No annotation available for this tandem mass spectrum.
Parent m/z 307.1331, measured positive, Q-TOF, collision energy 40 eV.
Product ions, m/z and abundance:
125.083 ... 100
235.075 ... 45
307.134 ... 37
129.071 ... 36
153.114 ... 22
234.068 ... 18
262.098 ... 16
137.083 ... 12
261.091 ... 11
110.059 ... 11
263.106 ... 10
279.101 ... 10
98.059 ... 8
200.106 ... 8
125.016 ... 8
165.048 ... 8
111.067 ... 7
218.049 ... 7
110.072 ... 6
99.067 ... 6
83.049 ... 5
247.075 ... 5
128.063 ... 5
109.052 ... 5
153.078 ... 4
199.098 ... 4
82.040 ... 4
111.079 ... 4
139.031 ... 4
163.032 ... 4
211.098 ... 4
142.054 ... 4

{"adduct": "[M+H]+", "diagnostic_ions": "125.016 = chlorobenzyl", "formula": "C15H19ClN4O", "smiles": "CCn1c(C)nnc1N1CCOC(c2cccc(Cl)c2)C1"}
